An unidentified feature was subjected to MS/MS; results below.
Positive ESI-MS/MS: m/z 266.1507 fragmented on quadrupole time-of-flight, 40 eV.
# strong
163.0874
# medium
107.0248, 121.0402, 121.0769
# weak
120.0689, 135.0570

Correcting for [M+H]+, the parent compound comes out at 266.1507 - 1.0073 = 265.1434 Da.
With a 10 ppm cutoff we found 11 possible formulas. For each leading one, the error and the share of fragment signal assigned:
C10H20FN3O4 -1.4 ppm, 1%
C13H19N3O3 +2.9 ppm, 100%
C8H20ClN7O +6.2 ppm, 73%
C11H16FN7 -6.4 ppm, 94%
C7H20N7O2P +6.8 ppm, 74%
No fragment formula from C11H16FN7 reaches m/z 107.0248, yet C13H19N3O3 explains it as C5H3N2O+.
The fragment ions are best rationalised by C13H19N3O3 (delta +2.9 ppm, RDBE 6).
Diagnostic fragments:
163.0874 C9H11N2O+, loss of C4H9NO2
121.0769 C7H9N2+, loss of C6H11NO3
121.0402 C6H5N2O+, loss of C7H15NO2
107.0248 C5H3N2O+, loss of C8H17NO2
Putative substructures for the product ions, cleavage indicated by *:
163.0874 *C(=O)c1cn2c(n1)CCC(C)C2
121.0769 *c1cn2c(n1)CCC(*)C2
Structure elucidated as COC(=O)CCNC(=O)c1cn2c(n1)CCC(C)C2; its formula is C13H19N3O3.
